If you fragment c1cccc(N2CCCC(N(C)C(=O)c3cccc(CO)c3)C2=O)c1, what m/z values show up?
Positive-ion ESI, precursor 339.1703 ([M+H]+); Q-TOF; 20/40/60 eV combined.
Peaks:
s, over 30%: 89.039 [C7H5+] / 135.045 [C8H7O2+] / 339.170 [C20H23N2O3+] | m, 5 to 30%: 107.050 [C7H7O+] / 146.097 [C10H12N+] / 321.161 [C20H21N2O2+]
